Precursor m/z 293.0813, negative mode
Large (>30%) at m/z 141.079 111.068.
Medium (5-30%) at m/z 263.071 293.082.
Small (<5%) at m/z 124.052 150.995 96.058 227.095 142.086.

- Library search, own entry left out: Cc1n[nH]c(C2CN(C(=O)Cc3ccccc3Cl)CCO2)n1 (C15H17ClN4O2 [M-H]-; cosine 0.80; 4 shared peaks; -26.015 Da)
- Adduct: [M-H]-
- Formula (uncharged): C13H15ClN4O2
- Identify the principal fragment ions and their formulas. 263.071 C12H12ClN4O-; 141.079 C5H9N4O-; 111.068 C4H7N4-
- Neutral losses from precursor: CH2O (formaldehyde) to 263.071
- Output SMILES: Cc1nc(C(CO)NC(=O)Cc2ccc(Cl)cc2)n[nH]1
- Instrument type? Bruker timsTOF Pro 2
- CE: 20 eV
- CCS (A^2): 172.9
